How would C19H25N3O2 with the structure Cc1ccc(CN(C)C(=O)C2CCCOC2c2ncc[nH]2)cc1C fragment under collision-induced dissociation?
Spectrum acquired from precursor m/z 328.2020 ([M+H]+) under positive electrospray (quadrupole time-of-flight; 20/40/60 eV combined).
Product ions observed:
91.055|15  119.086|100  133.077|5  150.128|7  179.082|26  271.181|7  297.160|9  328.203|58
CCS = 177.7
